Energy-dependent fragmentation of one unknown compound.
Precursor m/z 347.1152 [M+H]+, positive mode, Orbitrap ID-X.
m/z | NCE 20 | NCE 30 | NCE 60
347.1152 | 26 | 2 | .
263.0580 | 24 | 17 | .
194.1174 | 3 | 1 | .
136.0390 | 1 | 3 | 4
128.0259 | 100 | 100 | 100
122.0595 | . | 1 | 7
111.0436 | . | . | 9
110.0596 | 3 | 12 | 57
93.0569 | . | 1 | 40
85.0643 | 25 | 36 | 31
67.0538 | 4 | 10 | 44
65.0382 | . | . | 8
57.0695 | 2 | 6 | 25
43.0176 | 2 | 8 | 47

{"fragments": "263.0580 C13H12ClN2O2+; 128.0259 C6H7ClN+; 110.0596 C6H8NO+; 93.0569 C6H7N+; 85.0643 C5H9O+; 67.0538 C5H7+; 57.0695 C4H9+; 43.0176 C2H3O+", "formula": "C18H19ClN2O3", "smiles": "O=C(Nc1ccc(Cl)cc1)Nc1cccc(OCC2CCCO2)c1", "name": "N-(4-chlorophenyl)-N'-[3-(tetrahydro-2-furanylmethoxy)phenyl]urea"}
